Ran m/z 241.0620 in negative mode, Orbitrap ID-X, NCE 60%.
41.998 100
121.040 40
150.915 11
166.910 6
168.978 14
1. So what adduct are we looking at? [M-H]-
2. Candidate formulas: C13H10N2O3 (+0.6 ppm), C11H12F2N2S (+1.4 ppm), C10H14ClF3O (+3.1 ppm), C8H11ClN6O (+4.1 ppm); 11 CHNOPSFCl formulas within 5 ppm
3. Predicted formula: C13H10N2O3
4. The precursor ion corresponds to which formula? C13H9N2O3-
5. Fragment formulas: 121.040 C6H5N2O-; 41.998 CNO-
6. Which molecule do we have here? 3-[(pyridin-3-ylcarbonyl)amino]benzoic acid
7. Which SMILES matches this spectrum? O=C(O)c1cccc(NC(=O)c2cccnc2)c1
